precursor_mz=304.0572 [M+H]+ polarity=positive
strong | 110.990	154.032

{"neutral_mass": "303.0500", "formula": "C14H13N3OS2", "smiles": "O=C(NCCn1ccc(-c2cccs2)n1)c1cccs1", "instrument": "Orbitrap ID-X", "collision_energy": "60% (normalized)"}
